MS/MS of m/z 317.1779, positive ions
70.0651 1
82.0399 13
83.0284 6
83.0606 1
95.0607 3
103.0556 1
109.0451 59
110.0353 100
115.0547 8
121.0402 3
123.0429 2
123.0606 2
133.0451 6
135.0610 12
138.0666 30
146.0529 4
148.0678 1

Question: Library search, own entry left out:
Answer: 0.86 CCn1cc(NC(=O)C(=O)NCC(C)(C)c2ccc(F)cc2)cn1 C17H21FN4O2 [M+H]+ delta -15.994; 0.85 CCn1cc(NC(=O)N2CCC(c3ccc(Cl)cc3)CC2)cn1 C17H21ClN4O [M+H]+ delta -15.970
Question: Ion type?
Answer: [M+H]+
Question: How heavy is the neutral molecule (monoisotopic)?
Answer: 316.1699
Question: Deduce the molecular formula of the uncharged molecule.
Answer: C17H21FN4O
Question: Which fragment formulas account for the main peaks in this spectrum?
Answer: 146.0529 C10H7F+, 138.0666 C6H8N3O+, 135.0610 C9H8F+, 133.0451 C9H6F+, 115.0547 C9H7+, 110.0353 C4H4N3O+, 109.0451 C7H6F+, 82.0399 C3H4N3+
Question: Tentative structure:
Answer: CCn1cc(NC(=O)N2CCCC2Cc2ccc(F)cc2)cn1
Question: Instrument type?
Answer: Bruker timsTOF Pro 2
Question: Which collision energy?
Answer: 60 eV
Question: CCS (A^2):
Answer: 172.6
